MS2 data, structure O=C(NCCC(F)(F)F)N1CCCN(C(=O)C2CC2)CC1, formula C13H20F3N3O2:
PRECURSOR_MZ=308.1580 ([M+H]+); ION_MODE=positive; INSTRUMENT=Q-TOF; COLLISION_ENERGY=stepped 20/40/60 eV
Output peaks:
308.159 | 334
240.133 | 29
195.114 | 367
169.135 | 999
127.087 | 690
126.092 | 120
101.108 | 295
99.092 | 20
99.056 | 21
84.081 | 45
69.034 | 24
